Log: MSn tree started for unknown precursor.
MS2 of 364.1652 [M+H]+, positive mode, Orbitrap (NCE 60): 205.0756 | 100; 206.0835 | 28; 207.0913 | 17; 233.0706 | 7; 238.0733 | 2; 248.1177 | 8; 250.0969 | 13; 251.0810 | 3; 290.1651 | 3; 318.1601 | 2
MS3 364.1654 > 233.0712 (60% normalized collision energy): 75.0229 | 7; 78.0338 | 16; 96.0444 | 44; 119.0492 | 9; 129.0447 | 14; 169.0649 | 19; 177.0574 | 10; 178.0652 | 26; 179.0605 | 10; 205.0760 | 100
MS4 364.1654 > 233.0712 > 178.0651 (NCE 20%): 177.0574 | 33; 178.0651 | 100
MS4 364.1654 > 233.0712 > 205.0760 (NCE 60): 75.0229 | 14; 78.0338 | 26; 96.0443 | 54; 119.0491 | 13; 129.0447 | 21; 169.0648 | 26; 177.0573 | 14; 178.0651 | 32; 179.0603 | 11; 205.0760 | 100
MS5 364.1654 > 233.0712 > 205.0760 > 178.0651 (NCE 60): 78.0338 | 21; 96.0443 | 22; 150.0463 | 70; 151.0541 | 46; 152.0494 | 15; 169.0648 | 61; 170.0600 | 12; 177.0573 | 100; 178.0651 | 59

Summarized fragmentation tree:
C21H22N3O3+ -(C6H13NO2)-> C15H9N2O+ -(C2HNO)-> C13H8N+
C21H22N3O3+ -(C6H13NO2)-> C15H9N2O+ -(CO)-> C14H9N2+ -(CHN)-> C13H8N+
Formula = C21H21N3O3
Smiles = CC(C)CC(NC(=O)c1cc(-c2ccccn2)nc2ccccc12)C(=O)O
